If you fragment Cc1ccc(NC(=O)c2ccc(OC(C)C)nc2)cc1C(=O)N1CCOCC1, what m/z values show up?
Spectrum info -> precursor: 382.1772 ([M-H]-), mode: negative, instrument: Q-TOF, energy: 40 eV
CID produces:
mz,intensity,formula
338.115,100,C18H16N3O4-
340.131,67,C18H18N3O4-
382.178,23,C21H24N3O4-
310.120,15,C17H16N3O3-
94.030,12,C5H4NO-
136.077,8,C8H10NO-
176.035,7,
297.125,6,C17H17N2O3-
132.046,4,C8H6NO-
322.120,4,C18H16N3O3-
225.068,3,C13H9N2O2-
Ion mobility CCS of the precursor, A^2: 205.1
